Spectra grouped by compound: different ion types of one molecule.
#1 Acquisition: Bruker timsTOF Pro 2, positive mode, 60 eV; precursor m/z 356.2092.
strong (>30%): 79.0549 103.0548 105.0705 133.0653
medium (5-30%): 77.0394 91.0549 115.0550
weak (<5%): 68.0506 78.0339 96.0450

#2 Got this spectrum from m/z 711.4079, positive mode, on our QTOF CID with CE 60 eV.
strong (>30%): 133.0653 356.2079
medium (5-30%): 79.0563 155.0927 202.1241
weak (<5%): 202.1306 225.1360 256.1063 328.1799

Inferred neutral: 355.2019 from 356.2092 as [M+H]+, 355.2003 from 711.4079 as [2M+H]+
What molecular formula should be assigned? C19H25N5O2. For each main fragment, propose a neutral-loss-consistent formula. from the [M+H]+ precursor, 133.0653 C9H9O+; 105.0705 C8H9+; 103.0548 C8H7+; 79.0549 C6H7+; 77.0394 C6H5+. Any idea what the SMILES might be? CCc1ccccc1C(=O)N1CCC(N(C)Cc2cc(=O)[nH]c(N)n2)C1. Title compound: 2-amino-6-({[1-(2-ethylbenzoyl)pyrrolidin-3-yl](methyl)amino}methyl)-3,4-dihydropyrimidin-4-one.
